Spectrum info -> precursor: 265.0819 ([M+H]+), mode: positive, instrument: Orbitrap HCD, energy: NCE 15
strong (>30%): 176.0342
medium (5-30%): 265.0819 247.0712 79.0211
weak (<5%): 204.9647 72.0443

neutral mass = 264.0746
formula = C12H12N2O5
rdbe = 8
groups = carboxylic acid; amide; lactam; benzene ring
smiles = O=C(O)CCNC(=O)c1ccc2c(c1)OCC(=O)N2
